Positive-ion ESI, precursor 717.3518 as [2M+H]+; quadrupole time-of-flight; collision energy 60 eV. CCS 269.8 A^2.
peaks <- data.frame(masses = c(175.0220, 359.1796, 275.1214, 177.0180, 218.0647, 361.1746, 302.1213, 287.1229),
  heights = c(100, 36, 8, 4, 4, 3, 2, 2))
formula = C20H26N2O2S
fragments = 275.1214 C15H19N2OS+; 218.0647 C12H12NOS+; 175.0220 C10H7OS+
smiles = Cc1ccc2sc(C(=O)N3CCN(C4CCOCC4)CC3C)cc2c1
name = (2R)-2-methyl-1-(5-methyl-1-benzothiophene-2-carbonyl)-4-(oxan-4-yl)piperazine
